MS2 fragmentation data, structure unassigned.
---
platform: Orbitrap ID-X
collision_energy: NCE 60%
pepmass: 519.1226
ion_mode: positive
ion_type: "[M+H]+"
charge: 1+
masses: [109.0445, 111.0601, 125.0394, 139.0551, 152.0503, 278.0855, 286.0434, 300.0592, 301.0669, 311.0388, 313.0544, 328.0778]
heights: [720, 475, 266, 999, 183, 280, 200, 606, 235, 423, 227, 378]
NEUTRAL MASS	518.1157
PRECURSOR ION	C27H21ClFN4O4+
FRAGMENTS	152.0503 C8H7FNO+; 125.0394 C7H6FO+; 109.0445 C7H6F+
DIAGNOSTIC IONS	109.0445 = fluorobenzyl
FORMULA	C27H20ClFN4O4
RDBE	19
CLASS	Benzazepines
GROUPS	carboxylic acid; methoxy; aniline nitrogen; benzene ring; pyrimidine; aryl fluoride; aryl chloride
NAME	Alisertib
SMILES	COc1cc(Nc2ncc3c(n2)-c2ccc(Cl)cc2C(c2c(F)cccc2OC)=NC3)ccc1C(=O)O
